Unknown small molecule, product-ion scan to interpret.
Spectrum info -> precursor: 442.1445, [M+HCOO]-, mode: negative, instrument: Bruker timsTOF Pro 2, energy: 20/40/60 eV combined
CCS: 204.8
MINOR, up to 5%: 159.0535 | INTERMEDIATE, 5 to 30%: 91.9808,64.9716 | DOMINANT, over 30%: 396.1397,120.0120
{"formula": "C21H23N3O3S", "smiles": "O=C(NCCN1CCCS1(=O)=O)c1cn(Cc2ccccc2)c2ccccc12"}
